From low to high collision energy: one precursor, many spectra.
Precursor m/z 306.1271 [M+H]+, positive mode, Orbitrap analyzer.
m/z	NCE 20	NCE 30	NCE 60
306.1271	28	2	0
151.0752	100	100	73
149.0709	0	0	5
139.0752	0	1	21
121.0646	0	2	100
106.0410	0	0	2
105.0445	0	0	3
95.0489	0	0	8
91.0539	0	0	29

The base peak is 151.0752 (C9H11O2+) when the collision energy is low and 121.0646 (C8H9O+) when it is high.
FRAGMENTS	151.0752 C9H11O2+; 139.0752 C8H11O2+; 121.0646 C8H9O+; 91.0539 C7H7+
FORMULA	C15H19N3O2S
SMILES	COc1ccc(CNc2nc(SC)ncc2C)c(OC)c1
